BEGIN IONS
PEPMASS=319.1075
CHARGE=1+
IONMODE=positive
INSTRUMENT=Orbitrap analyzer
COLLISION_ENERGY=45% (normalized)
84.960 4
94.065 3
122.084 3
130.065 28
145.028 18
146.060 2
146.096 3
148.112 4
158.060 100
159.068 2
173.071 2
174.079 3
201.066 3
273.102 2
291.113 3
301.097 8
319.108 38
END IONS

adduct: [M+H]+
precursor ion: C19H15N2O3+
fragments: 301.097 C19H13N2O2+, 158.060 C10H8NO+, 145.028 C9H5O2+, 130.065 C9H8N+
neutral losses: H2O (water) to 301.097
formula: C19H14N2O3
rdbe: 14
smiles: O=C(NCc1ccc(-c2ccco2)nc1)c1cc2ccccc2o1
